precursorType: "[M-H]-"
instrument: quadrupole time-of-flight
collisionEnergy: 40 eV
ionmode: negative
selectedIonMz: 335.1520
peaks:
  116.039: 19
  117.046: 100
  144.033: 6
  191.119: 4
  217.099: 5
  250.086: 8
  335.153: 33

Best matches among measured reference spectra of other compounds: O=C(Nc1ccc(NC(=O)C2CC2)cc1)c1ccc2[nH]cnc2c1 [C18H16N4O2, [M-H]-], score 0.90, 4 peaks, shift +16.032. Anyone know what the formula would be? C19H20N4O2. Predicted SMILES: CC(C)(C)C(=O)Nc1ccc(NC(=O)c2ccc3[nH]cnc3c2)cc1.
